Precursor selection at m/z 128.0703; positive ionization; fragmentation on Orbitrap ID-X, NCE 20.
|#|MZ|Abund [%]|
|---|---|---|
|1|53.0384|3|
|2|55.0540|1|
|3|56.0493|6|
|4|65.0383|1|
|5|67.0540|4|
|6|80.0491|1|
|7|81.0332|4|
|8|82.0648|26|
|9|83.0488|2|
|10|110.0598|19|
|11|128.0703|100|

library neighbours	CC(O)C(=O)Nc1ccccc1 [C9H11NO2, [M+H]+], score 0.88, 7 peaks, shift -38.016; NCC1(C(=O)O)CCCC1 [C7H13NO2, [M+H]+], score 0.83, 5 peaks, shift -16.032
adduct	[M+H]+
neutral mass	127.0633
formula	C6H9NO2
rdbe	3
class	Organic acids and derivatives / Carboxylic acids and derivatives
smiles	O=C(O)C12CC(CN1)C2
